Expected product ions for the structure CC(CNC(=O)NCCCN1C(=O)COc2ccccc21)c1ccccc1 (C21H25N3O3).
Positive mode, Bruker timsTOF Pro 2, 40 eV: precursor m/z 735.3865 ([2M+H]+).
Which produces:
s (30-100%): m/z 136.1125 207.1133 233.0924 368.1966
m (5-30%): m/z 119.0858 190.0867
w (0-5%): m/z 91.0548 205.0969
CCS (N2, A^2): 281.0
